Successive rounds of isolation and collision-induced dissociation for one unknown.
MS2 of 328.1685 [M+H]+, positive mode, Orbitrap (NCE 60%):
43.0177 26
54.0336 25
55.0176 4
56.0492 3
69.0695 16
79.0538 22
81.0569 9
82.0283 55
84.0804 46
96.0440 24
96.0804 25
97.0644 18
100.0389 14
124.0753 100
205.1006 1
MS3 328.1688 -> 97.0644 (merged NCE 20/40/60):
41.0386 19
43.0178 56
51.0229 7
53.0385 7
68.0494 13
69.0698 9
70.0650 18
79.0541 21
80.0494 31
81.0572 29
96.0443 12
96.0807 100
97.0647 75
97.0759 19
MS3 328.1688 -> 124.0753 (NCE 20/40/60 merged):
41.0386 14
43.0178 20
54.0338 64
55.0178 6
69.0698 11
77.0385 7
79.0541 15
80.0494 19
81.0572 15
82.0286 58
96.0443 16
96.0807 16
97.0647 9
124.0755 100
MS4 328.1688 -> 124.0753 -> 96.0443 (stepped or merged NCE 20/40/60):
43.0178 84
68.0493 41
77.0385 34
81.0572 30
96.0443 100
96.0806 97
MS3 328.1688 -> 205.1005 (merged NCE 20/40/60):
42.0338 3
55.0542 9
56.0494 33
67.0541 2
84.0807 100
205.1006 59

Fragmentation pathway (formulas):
C15H26N3O3S+ -(C8H16N2O2S)-> C7H10NO+ -(C2H4)-> C5H6NO+
C15H26N3O3S+ -(C7H9NO)-> C8H17N2O2S+
Question: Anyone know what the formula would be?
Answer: C15H25N3O3S
Question: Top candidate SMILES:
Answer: CC(C)c1ocnc1CN1CCCC(NS(=O)(=O)C2CC2)C1
